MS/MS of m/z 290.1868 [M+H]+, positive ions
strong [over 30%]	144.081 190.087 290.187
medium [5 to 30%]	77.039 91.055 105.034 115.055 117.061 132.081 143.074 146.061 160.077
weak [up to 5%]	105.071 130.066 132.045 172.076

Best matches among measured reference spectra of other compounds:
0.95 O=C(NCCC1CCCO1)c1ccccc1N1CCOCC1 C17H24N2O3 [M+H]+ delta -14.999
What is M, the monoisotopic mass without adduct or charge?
289.1790
Formula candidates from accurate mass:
C16H23N3O2 (+1.7 ppm), C13H24FN3O3 (-2.2 ppm), C15H28ClNO2 (-4.6 ppm), C11H24ClN7 (+4.7 ppm); 9 CHNOPSFCl formulas within 10 ppm
What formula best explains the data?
C16H23N3O2
Note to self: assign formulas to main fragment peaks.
190.087 C11H12NO2+; 160.077 C10H10NO+; 144.081 C10H10N+; 132.081 C9H10N+; 105.034 C7H5O+
Structure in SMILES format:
NC1CCCN(C(=O)c2ccccc2N2CCOCC2)C1
Which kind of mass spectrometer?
Bruker timsTOF Pro 2
Energy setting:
20/40/60 eV combined
Collision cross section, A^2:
163.3
